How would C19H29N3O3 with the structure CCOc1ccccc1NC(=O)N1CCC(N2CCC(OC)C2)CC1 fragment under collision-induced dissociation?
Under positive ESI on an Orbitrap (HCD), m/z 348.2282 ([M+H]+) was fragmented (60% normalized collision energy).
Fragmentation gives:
55.054=0.20 "C4H7+"
56.049=0.30 "C3H6N+"
84.080=0.69 "C5H10N+"
102.091=0.09 "C5H12NO+"
108.080=0.32 "C7H10N+"
140.107=1.00 "C8H14NO+"
183.113=0.52 "C9H15N2O2+"
185.107=0.24 "C12H13N2+"
